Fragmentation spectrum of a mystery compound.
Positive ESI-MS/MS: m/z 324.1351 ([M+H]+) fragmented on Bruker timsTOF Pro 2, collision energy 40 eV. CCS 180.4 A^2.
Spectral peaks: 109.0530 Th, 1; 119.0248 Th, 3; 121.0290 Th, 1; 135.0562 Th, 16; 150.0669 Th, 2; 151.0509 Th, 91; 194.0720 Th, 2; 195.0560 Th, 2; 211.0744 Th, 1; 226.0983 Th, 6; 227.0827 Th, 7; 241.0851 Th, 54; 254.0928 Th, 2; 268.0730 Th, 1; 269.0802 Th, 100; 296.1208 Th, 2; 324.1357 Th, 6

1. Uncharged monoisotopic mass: 323.1270
2. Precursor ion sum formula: C18H18N3O3+
3. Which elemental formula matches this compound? C18H17N3O3
4. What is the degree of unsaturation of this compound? 12
5. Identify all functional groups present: methoxy; benzene ring; pyridine
6. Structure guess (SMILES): COc1cc(-c2noc(-c3ccccc3OCC3CC3)n2)ccn1
